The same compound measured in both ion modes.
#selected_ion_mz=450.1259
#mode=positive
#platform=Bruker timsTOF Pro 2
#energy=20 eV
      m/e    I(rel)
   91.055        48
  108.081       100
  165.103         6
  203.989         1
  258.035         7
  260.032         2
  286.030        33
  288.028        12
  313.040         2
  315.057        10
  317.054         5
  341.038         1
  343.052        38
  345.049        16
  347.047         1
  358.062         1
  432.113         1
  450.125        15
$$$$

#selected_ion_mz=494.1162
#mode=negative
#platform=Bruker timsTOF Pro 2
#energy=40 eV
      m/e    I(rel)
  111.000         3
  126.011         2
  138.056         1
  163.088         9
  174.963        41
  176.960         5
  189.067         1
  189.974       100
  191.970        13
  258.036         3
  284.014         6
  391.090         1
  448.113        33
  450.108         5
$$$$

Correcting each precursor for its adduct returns 449.1186 from 450.1259 as [M+H]+; 449.1180 from 494.1162 as [M+HCOO]-.
Elemental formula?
C21H24ClN3O4S
Assign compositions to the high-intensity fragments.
from the [M+HCOO]- precursor, 448.113 C21H23ClN3O4S-, 284.014 C12H11ClNO3S-, 189.974 C6H5ClNO2S-, 174.963 C6H4ClO2S-, 163.088 C9H11N2O-
In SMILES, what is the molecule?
O=C(CNC(=O)C1CCN(S(=O)(=O)c2ccc(Cl)cc2)CC1)NCc1ccccc1
